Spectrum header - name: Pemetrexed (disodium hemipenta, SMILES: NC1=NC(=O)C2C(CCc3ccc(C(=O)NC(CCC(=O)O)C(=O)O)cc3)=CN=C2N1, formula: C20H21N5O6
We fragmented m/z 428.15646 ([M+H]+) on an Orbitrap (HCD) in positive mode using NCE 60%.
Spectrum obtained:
strong (>30%): 163.06143 [C7H7N4O+]
medium (5-30%): 119.04894 [C8H7O+] 146.03484 [C7H4N3O+]
weak (<5%): 121.03942 [C6H5N2O+]
